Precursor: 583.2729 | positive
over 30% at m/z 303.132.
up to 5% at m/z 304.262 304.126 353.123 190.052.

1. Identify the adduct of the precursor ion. [2M+Na]+
2. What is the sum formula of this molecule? C14H20N2O4
3. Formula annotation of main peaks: 303.132 C14H20N2NaO4+
4. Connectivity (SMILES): COC1CC(CO)N(C(=O)c2onc3c2CCCC3)C1
5. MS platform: Bruker timsTOF Pro 2
6. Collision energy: 40 eV
7. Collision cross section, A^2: 228.6
